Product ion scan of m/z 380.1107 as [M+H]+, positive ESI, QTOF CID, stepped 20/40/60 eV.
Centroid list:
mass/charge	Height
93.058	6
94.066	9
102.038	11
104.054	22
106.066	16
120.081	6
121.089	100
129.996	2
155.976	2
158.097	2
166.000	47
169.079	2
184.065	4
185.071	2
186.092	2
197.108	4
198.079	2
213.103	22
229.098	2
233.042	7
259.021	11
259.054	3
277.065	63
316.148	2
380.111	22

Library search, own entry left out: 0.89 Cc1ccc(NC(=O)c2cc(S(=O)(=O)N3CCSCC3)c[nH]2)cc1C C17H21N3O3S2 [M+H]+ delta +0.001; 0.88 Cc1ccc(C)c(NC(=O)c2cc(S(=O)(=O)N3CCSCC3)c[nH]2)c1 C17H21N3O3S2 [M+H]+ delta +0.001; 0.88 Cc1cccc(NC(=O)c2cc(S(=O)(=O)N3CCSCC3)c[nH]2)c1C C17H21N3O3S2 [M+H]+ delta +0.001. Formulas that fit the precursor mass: C14H22FN3O4S2 (-0.4 ppm), C14H14FN7O5 (-1.6 ppm), C17H21N3O3S2 (+2.6 ppm), C9H15ClF5N9 (-6.6 ppm), C12H25ClF2N3O2PS (-7.2 ppm); 130 CHNOPSFCl formulas within 10 ppm. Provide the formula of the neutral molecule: C17H21N3O3S2. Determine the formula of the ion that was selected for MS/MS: C17H22N3O3S2+. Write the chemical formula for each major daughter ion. 277.065 C13H13N2O3S+; 213.103 C13H13N2O+; 166.000 C4H8NO2S2+; 121.089 C8H11N+; 106.066 C7H8N+; 104.054 C4H10NS+; 102.038 C4H8NS+; 94.066 C6H8N+. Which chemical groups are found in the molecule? amide, sulfonamide, thioether, benzene ring. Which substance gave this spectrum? N-(3-ethylphenyl)-4-(thiomorpholine-4-sulfonyl)-1H-pyrrole-2-carboxamide. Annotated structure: C(=O)(Nc1cccc(CC)c1)c1cc(S(=O)(=O)N2CCSCC2)c[nH]1.
